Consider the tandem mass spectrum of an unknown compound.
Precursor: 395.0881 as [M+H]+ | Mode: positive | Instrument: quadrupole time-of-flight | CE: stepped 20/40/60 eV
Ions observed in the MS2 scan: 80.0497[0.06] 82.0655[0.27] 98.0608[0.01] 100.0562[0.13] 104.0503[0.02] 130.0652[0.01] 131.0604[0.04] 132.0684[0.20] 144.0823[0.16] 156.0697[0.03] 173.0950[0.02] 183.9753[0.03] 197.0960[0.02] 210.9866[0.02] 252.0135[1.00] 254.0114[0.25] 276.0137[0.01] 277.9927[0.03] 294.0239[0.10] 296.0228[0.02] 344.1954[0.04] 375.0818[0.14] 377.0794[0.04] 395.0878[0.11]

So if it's [M+H]+, the molecule itself is 395.0881 - 1.0073 = 394.0808 Da.
The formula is C17H20BrFN4O (+0.9 ppm, RDBE 9).
Major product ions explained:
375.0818 C17H20BrN4O+, loss of hydrogen fluoride (FH)
252.0135 C10H11BrN3+, loss of C7H10FNO
144.0823 C7H11FNO+, loss of C10H10BrN3
100.0562 C5H7FN+, loss of C12H14BrN3O
82.0655 C5H8N+, loss of C12H13BrFN3O
Interpreted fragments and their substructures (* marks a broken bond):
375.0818 *C1CNCCC1CC(=O)Nc1cc(C)nn1-c1cccc(Br)c1
252.0135 *Nc1cc(C)nn1-c1cccc(Br)c1
144.0823 *C(=O)CC1CCNCC1F
100.0562 *C1CCNCC1F
Assigned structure Cc1cc(NC(=O)CC2CCNCC2F)n(-c2cccc(Br)c2)n1; molecular formula C17H20BrFN4O.
